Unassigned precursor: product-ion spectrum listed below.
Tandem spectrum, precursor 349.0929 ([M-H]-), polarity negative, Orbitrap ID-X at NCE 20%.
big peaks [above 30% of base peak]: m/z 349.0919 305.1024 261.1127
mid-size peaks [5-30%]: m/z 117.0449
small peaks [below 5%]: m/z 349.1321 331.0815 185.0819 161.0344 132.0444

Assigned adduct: [M-H]-. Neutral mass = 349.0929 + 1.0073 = 350.1002 Da.
Filtering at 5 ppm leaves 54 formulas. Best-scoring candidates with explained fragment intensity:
C10H18N6O6S -1.9 ppm, 98%
C14H19FO9 -3.2 ppm, 83%
C18H14N4O4 -3.8 ppm, 100%
On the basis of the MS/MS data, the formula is C18H14N4O4 (-3.8 ppm; 14 rings and double bonds).
The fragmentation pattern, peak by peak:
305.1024 C17H13N4O2-, loss of carbon dioxide (CO2)
261.1127 C16H13N4-, loss of C2O4
So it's O=C(O)c1ccc(Nc2ccnc(Nc3cccc(C(=O)O)c3)n2)cc1, which fits C18H14N4O4.
